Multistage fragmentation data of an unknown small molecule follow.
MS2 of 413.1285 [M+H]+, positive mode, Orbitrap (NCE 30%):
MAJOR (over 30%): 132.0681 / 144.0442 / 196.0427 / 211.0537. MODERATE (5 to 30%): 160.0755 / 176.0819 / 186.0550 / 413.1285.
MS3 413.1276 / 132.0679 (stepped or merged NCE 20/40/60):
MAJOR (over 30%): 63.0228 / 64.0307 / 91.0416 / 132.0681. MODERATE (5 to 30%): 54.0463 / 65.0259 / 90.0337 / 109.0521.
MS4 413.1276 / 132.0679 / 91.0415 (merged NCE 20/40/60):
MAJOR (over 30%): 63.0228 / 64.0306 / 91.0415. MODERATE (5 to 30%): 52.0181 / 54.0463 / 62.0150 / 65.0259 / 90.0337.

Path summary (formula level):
C20H21N4O4S+, minus C12H13N2O4S gives C8H8N2+, minus C2H3N gives C6H5N+
{"formula": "C20H20N4O4S", "smiles": "CC(=NNC(=O)c1c(-c2ccccc2)noc1C)c1ccc(NS(C)(=O)=O)cc1"}
